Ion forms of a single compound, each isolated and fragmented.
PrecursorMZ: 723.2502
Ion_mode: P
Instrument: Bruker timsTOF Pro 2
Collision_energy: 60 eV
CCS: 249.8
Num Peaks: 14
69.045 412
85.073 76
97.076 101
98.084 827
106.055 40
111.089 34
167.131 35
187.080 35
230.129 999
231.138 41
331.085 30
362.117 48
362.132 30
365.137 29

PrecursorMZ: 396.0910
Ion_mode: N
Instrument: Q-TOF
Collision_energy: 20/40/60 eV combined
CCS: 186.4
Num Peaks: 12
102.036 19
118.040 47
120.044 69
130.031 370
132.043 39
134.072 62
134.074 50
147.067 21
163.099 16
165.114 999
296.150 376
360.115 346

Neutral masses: 361.1215 from 723.2502 as [2M+H]+; 361.1216 from 396.0910 as [M+Cl]-.
formula: C16H19N5O3S
fragments: from the [M+Cl]- precursor, 360.115 C16H18N5O3S-, 165.114 C8H13N4-, 134.072 C7H8N3-, 130.031 C8H4NO-, 120.044 C7H6NO-
smiles: c1cccc2onc(CS(=O)(=O)N3CCN(C)C(c4ncc[nH]4)C3)c12
